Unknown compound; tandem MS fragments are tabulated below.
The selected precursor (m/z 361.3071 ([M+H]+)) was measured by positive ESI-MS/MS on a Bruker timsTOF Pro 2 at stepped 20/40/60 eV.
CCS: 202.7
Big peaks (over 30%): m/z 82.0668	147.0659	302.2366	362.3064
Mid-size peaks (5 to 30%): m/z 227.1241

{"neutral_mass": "360.3001", "precursor_ion": "C20H37N6+", "fragments": "302.2366 C17H28N5+; 147.0659 C7H7N4+; 82.0668 C5H8N+", "formula": "C20H36N6", "rdbe": "6", "groups": "secondary amine; aniline nitrogen; piperidine", "smiles": "CC(C)NC1CCN(c2cncc(N3CCC(NC(C)C)CC3)n2)CC1", "name": "N-(propan-2-yl)-1-(6-{4-[(propan-2-yl)amino]piperidin-1-yl}pyrazin-2-yl)piperidin-4-amine"}
